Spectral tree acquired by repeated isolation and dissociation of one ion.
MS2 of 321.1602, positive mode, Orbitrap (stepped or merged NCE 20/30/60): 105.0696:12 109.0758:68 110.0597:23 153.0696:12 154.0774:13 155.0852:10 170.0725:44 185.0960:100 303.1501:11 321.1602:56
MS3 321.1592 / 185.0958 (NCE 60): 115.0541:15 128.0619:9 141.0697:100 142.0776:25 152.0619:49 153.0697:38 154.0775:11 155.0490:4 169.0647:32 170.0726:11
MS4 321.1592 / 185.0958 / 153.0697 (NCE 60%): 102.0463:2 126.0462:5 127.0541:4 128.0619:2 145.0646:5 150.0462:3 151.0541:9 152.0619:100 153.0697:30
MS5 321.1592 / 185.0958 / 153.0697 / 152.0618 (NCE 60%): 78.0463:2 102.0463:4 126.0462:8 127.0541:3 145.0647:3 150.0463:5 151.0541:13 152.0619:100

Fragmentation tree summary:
C20H21N2O2+, minus C7H8N2O gives C13H13O+, minus CH4O gives C12H9+, minus H gives C12H8+
Question: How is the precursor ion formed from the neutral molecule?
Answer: [M+H]+
Question: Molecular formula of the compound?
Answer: C20H20N2O2
Question: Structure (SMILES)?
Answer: COc1ccc2cc(C(C)C(=O)NCc3ccccn3)ccc2c1
